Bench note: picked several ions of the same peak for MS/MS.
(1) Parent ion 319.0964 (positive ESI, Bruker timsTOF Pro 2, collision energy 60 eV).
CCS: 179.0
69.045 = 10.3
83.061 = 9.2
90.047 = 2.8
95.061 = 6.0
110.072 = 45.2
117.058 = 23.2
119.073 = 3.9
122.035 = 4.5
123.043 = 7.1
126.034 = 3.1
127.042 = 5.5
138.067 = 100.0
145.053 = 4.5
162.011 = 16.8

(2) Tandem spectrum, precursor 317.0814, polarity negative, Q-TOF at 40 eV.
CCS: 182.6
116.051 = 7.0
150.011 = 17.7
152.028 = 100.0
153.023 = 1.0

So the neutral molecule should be 318.0891 from 319.0964 as [M+H]+, 318.0887 from 317.0814 as [M-H]-.
FORMULA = C15H15ClN4O2
FRAGMENTS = from the [M+H]+ precursor, 162.011 C9H5ClN+, 138.067 C6H8N3O+, 117.058 C8H7N+, 110.072 C5H8N3+, 69.045 C3H5N2+
SMILES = c1c(Cl)ccc2c1CCN2C(=O)C(=O)Nc1cc(C)n(C)n1
